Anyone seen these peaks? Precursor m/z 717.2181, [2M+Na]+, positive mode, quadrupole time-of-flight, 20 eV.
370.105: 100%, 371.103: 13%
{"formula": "C16H18ClN5O2", "precursor_ion": "C32H36Cl2N10NaO4+", "rdbe": "10"}
